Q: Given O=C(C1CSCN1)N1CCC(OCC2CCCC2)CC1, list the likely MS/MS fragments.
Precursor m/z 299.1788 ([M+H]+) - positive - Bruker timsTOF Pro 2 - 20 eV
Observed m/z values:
small peaks, <5%: 170.0641 [C8H12NOS+] / 182.1548 [C11H20NO+] / 270.1536 [C14H24NO2S+]
mid-size peaks, 5-30%: 84.0810 [C5H10N+] / 88.0217 [C3H6NS+] / 196.1704 [C12H22NO+] / 199.0911 [C9H15N2OS+]
big peaks, >30%: 184.1703 [C11H22NO+] / 299.1793 [C15H27N2O2S+]
Ion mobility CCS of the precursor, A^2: 179.2
